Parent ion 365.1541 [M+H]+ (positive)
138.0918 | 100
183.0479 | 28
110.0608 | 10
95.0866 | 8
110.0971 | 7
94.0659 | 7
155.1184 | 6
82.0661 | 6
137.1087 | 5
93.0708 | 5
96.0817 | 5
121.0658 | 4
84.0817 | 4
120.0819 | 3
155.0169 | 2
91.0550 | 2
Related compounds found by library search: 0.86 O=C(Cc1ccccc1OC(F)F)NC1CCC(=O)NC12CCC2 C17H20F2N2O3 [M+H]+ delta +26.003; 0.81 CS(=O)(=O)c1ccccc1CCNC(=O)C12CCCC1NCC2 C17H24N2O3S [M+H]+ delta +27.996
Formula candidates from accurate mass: C11H24N8O2S2 (+1.3 ppm), C18H24N2O4S (+3.1 ppm), C9H23F3N8S2 (+8.0 ppm), C21H18F2N4 (-8.6 ppm), C16H23F3N2O2S (+9.9 ppm); 89 CHNOPSFCl formulas within 10 ppm
State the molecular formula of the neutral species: C18H24N2O4S
Structure, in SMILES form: CCS(=O)(=O)c1cccc(CC(=O)NC2CCC(=O)NC23CCC3)c1
MS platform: Bruker timsTOF Pro 2
Which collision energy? 40 eV
CCS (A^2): 176.5
